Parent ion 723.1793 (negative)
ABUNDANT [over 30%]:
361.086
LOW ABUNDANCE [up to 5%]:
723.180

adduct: [2M-H]-
neutral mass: 362.0936
formula: C17H18N2O5S
instrument: Bruker timsTOF Pro 2
collision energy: 20 eV
ccs: 242.6
